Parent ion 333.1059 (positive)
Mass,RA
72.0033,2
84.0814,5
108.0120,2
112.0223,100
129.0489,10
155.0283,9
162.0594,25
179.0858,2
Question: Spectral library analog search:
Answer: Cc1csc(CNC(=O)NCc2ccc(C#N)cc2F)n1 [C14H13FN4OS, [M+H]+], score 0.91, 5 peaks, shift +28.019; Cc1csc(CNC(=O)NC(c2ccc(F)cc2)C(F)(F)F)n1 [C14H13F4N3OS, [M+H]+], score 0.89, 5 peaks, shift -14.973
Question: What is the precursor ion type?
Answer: [M+H]+
Question: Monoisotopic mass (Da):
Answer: 332.0977
Question: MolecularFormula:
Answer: C12H20N4O3S2
Question: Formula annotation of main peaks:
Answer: 162.0594 C6H12NO2S+, 155.0283 C6H7N2OS+, 129.0489 C5H9N2S+, 112.0223 C5H6NS+, 84.0814 C5H10N+
Question: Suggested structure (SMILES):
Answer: Cc1csc(CNC(=O)NC2CCCN(S(C)(=O)=O)C2)n1
Question: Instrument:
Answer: Bruker timsTOF Pro 2
Question: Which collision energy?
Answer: 40 eV
Question: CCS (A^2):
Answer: 167.8
